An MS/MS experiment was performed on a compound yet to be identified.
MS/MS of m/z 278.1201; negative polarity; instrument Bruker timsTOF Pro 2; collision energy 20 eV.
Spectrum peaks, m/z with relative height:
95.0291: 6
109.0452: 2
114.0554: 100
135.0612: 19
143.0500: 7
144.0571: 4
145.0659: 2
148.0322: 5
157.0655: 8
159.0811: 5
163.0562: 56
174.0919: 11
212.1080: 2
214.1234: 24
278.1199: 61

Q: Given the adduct [M-H]-, what is the neutral mass? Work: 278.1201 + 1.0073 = 279.1274 Da.
formula_candidates=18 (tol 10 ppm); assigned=C15H18FNO3; error=+1.1 ppm; rdbe=7
Proposed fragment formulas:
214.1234 C14H16NO-, loss of CHFO2
174.0919 C11H12NO-, loss of C4H5FO2
163.0562 C10H8FO-, loss of C5H9NO2
144.0571 C10H8O-, loss of C5H9FNO2
143.0500 C10H7O-, loss of C5H10FNO2
135.0612 C9H8F-, loss of C6H9NO3
114.0554 C5H8NO2-, loss of C10H9FO
95.0291 C6H4F-, loss of C9H13NO3
Formula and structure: C15H18FNO3; CC(Cc1ccccc1F)C(=O)N(CC(=O)O)C1CC1
